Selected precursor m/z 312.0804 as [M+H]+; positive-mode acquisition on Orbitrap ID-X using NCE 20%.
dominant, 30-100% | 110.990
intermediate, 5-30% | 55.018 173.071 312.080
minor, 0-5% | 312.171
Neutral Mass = 311.0728
Precursor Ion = C16H14N3O2S+
Fragments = 173.071 C10H9N2O+; 110.990 C5H3OS+; 55.018 C3H3O+
Formula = C16H13N3O2S
Smiles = O=C(c1cccs1)N1CC(c2nc(-c3ccccc3)no2)C1
